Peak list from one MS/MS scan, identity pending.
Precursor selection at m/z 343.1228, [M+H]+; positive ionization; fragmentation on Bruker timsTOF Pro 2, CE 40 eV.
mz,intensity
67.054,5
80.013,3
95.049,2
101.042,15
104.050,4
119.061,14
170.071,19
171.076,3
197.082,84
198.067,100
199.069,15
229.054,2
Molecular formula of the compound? C17H18N4O2S. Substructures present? carboxylic acid, thioether, benzene ring. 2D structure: CCCCC(Sc1ccc2nnc(-c3ccccc3)n2n1)C(=O)O.
